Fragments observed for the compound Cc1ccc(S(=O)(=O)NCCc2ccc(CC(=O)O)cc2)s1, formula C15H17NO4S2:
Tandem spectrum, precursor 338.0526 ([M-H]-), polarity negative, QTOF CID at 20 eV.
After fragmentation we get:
	175.9843 ... 52 = C5H6NO2S2-
	197.0522 ... 41 = C9H11NO2S-
	198.0585 ... 999 = C9H12NO2S-
	294.0612 ... 255 = C14H16NO2S2-
Collision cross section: 191.1
